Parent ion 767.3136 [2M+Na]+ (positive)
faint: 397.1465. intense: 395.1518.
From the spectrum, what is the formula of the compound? C19H24N4O2S
Instrument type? Bruker timsTOF Pro 2
Energy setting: 20 eV
Collision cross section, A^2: 264.8
